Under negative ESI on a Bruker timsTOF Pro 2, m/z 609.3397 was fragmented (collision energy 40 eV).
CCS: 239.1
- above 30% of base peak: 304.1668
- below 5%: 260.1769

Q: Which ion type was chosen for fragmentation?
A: [2M-H]-
Q: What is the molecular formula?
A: C16H23N3O3
Q: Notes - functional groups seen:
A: carboxylic acid, amide, piperidine
Q: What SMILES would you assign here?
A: Cc1nc(C)c(C(=O)N2CCCC(CCC(=O)O)C2)nc1C
